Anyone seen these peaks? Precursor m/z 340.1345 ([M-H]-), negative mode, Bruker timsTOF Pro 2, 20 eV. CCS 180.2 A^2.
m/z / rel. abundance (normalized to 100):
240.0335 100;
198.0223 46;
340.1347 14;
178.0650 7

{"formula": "C15H23N3O4S", "rdbe": "6", "smiles": "Cc1ccc(C(CC(=O)O)NS(=O)(=O)N2CCN(C)CC2)cc1"}
